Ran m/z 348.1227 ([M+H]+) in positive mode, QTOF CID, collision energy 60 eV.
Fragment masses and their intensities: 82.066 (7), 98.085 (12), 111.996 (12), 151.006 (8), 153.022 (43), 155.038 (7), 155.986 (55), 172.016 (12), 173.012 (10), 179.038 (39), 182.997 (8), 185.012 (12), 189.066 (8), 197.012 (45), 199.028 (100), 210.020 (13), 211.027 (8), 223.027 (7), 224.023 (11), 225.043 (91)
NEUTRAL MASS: 347.1149
PRECURSOR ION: C16H19ClN5O2+
FRAGMENTS: 225.043 C10H10ClN2O2+; 199.028 C8H8ClN2O2+; 197.012 C8H6ClN2O2+; 155.986 C6H3ClNO2+; 153.022 C7H6ClN2+
FORMULA: C16H18ClN5O2
RDBE: 10
GROUPS: carboxylic acid; tertiary amine; aniline nitrogen; pyridine; piperazine; aryl chloride
SMILES: O=C(O)c1cnc(N2CCN(CCc3cnccn3)CC2)c(Cl)c1
NAME: 5-chloro-6-{4-[2-(pyrazin-2-yl)ethyl]piperazin-1-yl}pyridine-3-carboxylic acid
